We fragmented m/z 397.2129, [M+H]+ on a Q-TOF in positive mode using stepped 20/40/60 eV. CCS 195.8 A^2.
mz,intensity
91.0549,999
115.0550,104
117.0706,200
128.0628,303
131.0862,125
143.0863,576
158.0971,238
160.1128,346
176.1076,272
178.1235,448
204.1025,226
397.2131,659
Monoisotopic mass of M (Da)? 396.2049. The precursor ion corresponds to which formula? C23H29N2O4+. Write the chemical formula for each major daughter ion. 178.1235 C11H16NO+, 160.1128 C11H14N+, 143.0863 C11H11+, 128.0628 C10H8+, 91.0549 C7H7+. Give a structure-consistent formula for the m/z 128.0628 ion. C10H8+. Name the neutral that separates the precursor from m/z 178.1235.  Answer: C12H13NO3. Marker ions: 91.0549 = benzyl/tropylium. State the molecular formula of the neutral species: C23H28N2O4. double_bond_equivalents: 11. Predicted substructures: carboxylic acid; alcohol; urea; benzene ring; pyrrolidine. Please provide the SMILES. O=C(O)CCC(Cc1ccccc1)NC(=O)N1CCC(CO)(c2ccccc2)C1. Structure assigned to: 4-{[3-(hydroxymethyl)-3-phenylpyrrolidine-1-carbonyl]amino}-5-phenylpentanoic acid.
